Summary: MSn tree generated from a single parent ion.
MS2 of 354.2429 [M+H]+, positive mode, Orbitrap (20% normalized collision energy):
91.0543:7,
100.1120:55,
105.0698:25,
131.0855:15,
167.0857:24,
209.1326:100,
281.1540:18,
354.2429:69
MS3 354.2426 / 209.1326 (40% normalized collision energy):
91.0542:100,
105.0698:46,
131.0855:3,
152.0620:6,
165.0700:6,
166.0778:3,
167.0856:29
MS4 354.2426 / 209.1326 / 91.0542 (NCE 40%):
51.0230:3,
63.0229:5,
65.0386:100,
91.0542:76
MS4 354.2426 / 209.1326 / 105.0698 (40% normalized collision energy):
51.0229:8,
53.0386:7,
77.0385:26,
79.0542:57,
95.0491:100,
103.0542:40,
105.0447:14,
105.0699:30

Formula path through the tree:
C23H32NO2+, minus C7H15NO2 gives C16H17+
- Empirical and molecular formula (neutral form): C23H31NO2
- Proper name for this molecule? proadifen
- What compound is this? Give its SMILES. CCCC(C(=O)OCCN(CC)CC)(c1ccccc1)c1ccccc1
